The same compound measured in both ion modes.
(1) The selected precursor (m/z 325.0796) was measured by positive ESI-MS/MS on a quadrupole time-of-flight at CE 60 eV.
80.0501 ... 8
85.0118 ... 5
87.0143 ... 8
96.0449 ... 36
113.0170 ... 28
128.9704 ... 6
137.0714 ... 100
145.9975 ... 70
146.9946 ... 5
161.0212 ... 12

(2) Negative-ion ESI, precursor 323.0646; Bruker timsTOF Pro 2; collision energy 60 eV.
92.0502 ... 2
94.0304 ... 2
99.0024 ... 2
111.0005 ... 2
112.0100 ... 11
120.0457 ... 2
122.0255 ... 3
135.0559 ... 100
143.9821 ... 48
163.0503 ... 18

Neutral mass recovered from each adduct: 324.0723 from 325.0796 as [M+H]+, 324.0719 from 323.0646 as [M-H]-.
formula	C13H16N4O2S2
fragments	from the [M+H]+ precursor, 161.0212 C5H9N2S2+; 145.9975 C4H6N2S2+; 137.0714 C7H9N2O+; 128.9704 C4H3NS2+; 113.0170 C4H5N2S+
smiles	CSc1sc(NC(=O)Cc2c(C)nc(C)[nH]c2=O)nc1C
